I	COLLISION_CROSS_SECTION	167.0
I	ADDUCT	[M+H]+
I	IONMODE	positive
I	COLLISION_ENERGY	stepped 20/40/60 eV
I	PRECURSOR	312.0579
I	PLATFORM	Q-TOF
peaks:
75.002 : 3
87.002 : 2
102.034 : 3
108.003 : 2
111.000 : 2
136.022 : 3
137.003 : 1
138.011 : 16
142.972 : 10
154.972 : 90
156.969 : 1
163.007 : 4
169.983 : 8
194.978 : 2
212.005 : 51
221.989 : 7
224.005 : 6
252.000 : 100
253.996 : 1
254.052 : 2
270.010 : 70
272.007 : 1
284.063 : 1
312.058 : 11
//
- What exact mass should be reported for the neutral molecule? 311.0495
- formula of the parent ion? C13H15ClN3O2S+
- Annotate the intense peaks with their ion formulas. 270.010 C10H9ClN3O2S+, 252.000 C10H7ClN3OS+, 224.005 C9H7ClN3S+, 221.989 C9H5ClN3S+, 212.005 C8H7ClN3S+
- Interpret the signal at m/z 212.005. C8H7ClN3S+
- Which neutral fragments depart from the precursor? C3H6 (propene) to 270.010, C4H8O2 (C4H8O2) to 224.005
- Elemental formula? C13H14ClN3O2S
- How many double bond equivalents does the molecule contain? 8
- Substructure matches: amide, benzene ring, aryl chloride
- Elucidated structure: CC(C)OCC(=O)Nc1nsc(-c2ccccc2Cl)n1
